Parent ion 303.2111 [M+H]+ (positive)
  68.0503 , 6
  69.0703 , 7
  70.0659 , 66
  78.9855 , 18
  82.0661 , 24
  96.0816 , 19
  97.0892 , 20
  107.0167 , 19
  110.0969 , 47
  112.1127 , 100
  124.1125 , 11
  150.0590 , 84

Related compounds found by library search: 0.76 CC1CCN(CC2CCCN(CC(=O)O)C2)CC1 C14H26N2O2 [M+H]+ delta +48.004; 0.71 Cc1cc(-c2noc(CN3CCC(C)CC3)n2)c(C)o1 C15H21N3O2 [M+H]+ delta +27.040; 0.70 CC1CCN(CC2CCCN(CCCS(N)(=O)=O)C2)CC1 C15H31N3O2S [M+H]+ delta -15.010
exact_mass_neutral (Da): 302.2028
Which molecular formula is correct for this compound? C15H30N2O2S
Note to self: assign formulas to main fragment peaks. 150.0590 C5H12NO2S+; 112.1127 C7H14N+; 110.0969 C7H12N+; 82.0661 C5H8N+; 70.0659 C4H8N+
Annotated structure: CC1CCN(CC2CCCN(CCS(C)(=O)=O)C2)CC1
Putative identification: 1-{[1-(2-methanesulfonylethyl)piperidin-3-yl]methyl}-4-methylpiperidine
Instrument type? Bruker timsTOF Pro 2
Energy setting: 60 eV
CCS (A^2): 165.9
